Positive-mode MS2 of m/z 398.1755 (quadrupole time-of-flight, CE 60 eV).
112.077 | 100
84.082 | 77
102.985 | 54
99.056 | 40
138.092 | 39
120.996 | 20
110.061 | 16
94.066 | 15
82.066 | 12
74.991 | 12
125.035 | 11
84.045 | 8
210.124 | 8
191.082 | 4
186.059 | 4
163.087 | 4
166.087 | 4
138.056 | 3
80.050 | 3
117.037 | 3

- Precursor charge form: [M+H]+
- What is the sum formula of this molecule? C18H27N3O5S
- Deduce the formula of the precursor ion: C18H28N3O5S+
- Peak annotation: 138.092 C8H12NO+, 112.077 C6H10NO+, 102.985 C3H3O2S+, 99.056 C4H7N2O+, 84.082 C5H10N+
- What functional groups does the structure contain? amide; sulfone; piperidine
- Any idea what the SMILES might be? Cc1cc(NC(=O)C2CCN(C(=O)CCS(=O)(=O)C3CCCC3)CC2)no1
